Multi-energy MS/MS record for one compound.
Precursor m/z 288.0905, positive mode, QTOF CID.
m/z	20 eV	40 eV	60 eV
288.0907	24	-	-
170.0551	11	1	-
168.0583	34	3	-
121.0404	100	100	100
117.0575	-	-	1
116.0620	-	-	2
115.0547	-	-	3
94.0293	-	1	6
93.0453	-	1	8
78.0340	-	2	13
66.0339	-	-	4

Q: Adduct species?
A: [M+H]+
Q: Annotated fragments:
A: 168.0583 C9H11ClN+, 121.0404 C6H5N2O+, 78.0340 C5H4N+
Q: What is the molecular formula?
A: C15H14ClN3O
Q: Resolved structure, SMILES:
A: O=C(Nc1cccnc1)N1CCc2c(Cl)cccc2C1
